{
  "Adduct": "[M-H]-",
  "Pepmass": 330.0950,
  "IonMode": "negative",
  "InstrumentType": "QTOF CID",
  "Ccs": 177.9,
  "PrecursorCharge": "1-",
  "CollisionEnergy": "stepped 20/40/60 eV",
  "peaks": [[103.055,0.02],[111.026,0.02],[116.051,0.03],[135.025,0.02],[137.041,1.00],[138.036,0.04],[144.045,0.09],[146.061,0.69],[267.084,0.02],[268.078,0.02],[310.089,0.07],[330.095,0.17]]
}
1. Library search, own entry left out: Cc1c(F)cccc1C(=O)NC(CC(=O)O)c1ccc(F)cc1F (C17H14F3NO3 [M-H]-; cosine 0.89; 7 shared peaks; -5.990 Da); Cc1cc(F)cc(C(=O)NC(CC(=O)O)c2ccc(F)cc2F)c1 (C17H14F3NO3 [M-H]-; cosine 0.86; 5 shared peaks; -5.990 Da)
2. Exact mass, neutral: 331.1020
3. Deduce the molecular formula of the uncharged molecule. C18H15F2NO3
4. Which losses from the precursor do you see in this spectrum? FH (hydrogen fluoride) to 310.089
5. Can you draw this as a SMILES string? O=C(O)CC(NC(=O)C1Cc2ccccc21)c1ccc(F)cc1F
6. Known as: 3-({bicyclo[4.2.0]octa-1,3,5-trien-7-yl}formamido)-3-(2,4-difluorophenyl)propanoic acid
